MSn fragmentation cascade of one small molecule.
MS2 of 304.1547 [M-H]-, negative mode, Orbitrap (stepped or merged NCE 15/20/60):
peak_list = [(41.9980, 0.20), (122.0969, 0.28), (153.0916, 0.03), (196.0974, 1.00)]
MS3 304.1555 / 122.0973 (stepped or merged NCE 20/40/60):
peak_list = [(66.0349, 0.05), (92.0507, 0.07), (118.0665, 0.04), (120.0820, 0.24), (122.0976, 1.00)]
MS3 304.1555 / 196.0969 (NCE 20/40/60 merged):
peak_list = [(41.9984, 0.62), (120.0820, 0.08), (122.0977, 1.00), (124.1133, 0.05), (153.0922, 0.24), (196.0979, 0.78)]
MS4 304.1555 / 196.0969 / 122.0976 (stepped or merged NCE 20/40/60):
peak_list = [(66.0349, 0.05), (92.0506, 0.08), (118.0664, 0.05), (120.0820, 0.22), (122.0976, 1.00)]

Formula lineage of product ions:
C17H22NO4-, minus C9H10O4 gives C8H12N-
C17H22NO4-, minus C7H8O gives C10H14NO3-, minus C2H2O3 gives C8H12N-
Composition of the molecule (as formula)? C17H23NO4. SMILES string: C1CCCC(CC(NC(=O)OCc2ccccc2)C(=O)O)C1.
